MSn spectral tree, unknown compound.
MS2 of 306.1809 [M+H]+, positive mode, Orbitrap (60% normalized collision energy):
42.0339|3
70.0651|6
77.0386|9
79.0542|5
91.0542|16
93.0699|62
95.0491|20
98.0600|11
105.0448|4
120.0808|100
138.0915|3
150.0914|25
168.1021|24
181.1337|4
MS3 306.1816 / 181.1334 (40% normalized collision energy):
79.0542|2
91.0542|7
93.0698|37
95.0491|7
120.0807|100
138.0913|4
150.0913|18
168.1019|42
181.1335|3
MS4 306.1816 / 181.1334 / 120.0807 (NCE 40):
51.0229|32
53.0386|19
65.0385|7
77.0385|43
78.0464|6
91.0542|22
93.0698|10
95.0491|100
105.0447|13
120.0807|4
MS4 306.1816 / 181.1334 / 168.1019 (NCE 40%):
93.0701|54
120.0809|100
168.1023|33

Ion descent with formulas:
C16H24N3O3+, minus C6H7NO2 gives C10H17N2O+, minus C2H7NO gives C8H10N+
Q: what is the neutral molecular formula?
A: C16H23N3O3
Q: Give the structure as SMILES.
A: COc1c(C)cnc(CN(C)C(=O)C2CC(=O)N(C)C2)c1C
